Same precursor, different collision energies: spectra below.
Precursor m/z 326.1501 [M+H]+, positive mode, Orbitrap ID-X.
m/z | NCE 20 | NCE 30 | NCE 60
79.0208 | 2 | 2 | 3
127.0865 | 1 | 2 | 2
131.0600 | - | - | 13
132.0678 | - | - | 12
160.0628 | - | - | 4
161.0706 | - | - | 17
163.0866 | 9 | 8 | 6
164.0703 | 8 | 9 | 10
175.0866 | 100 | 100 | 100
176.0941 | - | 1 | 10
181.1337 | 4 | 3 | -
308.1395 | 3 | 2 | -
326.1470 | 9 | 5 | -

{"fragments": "175.0866 C10H11N2O+; 161.0706 C9H9N2O+; 132.0678 C8H8N2+; 131.0600 C8H7N2+", "formula": "C18H19N3O3", "name": "3-{[(1,3-dimethyl-2-oxo-2,3-dihydro-1H-benzimidazol-5-yl)methyl]amino}-4-methylbenzoic acid", "smiles": "Cc1ccc(C(=O)O)cc1NCc1ccc2c(c1)n(C)c(=O)n2C"}
